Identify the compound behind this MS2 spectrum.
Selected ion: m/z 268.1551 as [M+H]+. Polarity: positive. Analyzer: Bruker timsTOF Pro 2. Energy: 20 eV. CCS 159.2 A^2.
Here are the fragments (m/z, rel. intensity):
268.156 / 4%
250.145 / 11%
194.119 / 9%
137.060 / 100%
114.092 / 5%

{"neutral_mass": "267.1471", "precursor_ion": "C14H22NO4+", "fragments": "250.145 C14H20NO3+, 194.119 C11H16NO2+, 137.060 C8H9O2+", "formula": "C14H21NO4", "rdbe": "5", "smiles": "Cc1cc(CC)oc1C(=O)N(CC)CC(C)C(=O)O"}
